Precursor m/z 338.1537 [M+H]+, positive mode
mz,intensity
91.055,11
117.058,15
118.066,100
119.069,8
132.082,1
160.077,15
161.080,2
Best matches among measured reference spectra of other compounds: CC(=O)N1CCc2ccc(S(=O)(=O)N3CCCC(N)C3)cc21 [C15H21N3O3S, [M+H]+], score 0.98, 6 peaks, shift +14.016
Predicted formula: C16H23N3O3S
MS2 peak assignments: 160.077 C10H10NO+, 118.066 C8H8N+, 117.058 C8H7N+, 91.055 C7H7+
Can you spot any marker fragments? 91.055 = benzyl/tropylium
Compound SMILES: C1Cc2ccc(S(=O)(=O)N3CCC(N)CC3C)cc2N1C(C)=O
MS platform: Bruker timsTOF Pro 2
Which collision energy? 60 eV
CCS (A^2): 178.5
